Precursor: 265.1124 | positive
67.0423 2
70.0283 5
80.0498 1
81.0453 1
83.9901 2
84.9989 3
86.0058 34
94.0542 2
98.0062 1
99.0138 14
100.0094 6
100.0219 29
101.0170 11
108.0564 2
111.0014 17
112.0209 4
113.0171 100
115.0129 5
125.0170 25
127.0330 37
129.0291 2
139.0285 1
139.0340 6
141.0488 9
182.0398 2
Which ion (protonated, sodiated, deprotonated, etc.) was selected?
[M+H]+
Give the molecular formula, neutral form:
C12H16N4OS
Any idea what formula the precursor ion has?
C12H17N4OS+
Annotated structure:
C1CN(c2nccs2)CCCN1C(=O)NCC#C
Which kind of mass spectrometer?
Bruker timsTOF Pro 2
Which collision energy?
60 eV
CCS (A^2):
150.5
